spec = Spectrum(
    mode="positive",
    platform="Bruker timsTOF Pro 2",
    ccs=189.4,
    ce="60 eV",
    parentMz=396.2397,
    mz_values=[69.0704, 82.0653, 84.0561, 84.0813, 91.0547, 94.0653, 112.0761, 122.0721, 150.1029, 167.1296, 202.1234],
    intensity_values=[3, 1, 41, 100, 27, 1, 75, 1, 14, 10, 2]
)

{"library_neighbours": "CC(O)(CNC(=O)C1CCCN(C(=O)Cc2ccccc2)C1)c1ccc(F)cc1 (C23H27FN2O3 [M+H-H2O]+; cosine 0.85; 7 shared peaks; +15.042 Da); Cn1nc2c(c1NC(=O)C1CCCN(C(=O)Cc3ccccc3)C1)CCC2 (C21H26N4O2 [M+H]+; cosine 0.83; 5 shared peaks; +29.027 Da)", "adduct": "[M+H]+", "neutral_mass": "395.2321", "formula": "C22H29N5O2", "precursor_ion": "C22H30N5O2+", "diagnostic_ions": "91.0547 = benzyl/tropylium; 84.0813 = tetrahydropyridinium (piperidine type)", "smiles": "C1CCCN(C(=O)C2CCCN(C(=O)Cc3ccccc3)C2)C1c1n[nH]c(C)n1"}
